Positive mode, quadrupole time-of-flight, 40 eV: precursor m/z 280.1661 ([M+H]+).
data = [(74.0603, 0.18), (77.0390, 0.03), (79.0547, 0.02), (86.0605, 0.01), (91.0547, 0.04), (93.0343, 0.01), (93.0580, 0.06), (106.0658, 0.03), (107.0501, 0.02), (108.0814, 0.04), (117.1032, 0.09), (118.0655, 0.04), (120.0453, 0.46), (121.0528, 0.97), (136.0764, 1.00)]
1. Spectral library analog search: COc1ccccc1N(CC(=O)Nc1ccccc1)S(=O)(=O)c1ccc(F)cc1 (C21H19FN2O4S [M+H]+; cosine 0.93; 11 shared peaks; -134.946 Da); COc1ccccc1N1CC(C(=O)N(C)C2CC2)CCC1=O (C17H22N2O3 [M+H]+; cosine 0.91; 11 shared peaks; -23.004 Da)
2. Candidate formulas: C14H21N3O3 (+1.9 ppm), C9H22ClN7O (+5.0 ppm), C8H22N7O2P (+5.6 ppm), C14H21F4N (-7.8 ppm); 10 CHNOPSFCl formulas within 10 ppm
3. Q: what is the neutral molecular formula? C14H21N3O3
4. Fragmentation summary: 136.0764 C8H10NO+; 121.0528 C7H7NO+; 120.0453 C7H6NO+; 117.1032 C5H13N2O+; 74.0603 C3H8NO+
5. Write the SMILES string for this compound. CNC(=O)CCN(C)C(=O)CNc1ccccc1OC
